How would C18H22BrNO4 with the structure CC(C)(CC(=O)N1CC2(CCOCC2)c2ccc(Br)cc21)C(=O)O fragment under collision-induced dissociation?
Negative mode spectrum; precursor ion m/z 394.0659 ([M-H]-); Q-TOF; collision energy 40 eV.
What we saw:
mass  I
78.919  100
83.050  12
127.040  39
266.019  97
Ion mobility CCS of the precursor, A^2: 182.4
